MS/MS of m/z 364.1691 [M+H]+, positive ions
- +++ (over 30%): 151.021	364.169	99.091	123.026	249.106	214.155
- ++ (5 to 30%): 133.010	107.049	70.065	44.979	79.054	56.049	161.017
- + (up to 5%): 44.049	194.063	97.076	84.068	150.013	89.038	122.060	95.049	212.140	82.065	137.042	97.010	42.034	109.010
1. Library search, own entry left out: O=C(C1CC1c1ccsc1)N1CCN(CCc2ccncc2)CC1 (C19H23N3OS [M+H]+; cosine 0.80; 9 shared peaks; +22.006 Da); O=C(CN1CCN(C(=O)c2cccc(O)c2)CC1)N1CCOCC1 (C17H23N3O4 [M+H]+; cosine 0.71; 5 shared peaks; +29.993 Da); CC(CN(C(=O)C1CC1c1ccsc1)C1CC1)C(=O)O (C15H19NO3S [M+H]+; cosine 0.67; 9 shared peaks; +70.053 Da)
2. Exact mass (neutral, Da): 363.1617
3. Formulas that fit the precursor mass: C18H25N3O3S (+0.4 ppm), C13H28F2NO6P (-1.1 ppm), C26H21NO (-1.4 ppm), C20H26ClNO3 (+4.7 ppm); 35 CHNOPSFCl formulas within 5 ppm
4. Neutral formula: C18H25N3O3S
5. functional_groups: amide, tertiary amine, piperazine, morpholine, thiophene
6. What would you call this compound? rac-1-(morpholin-4-yl)-2-{4-[(1R,2R)-2-(thiophen-3-yl)cyclopropanecarbonyl]piperazin-1-yl}ethan-1-one
7. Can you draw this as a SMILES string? O=C(CN1CCN(C(=O)C2CC2c2ccsc2)CC1)N1CCOCC1
8. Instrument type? Orbitrap ID-X, MSn scans merged into one pseudo-MS2
9. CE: merged NCE 15/20/30/40/60
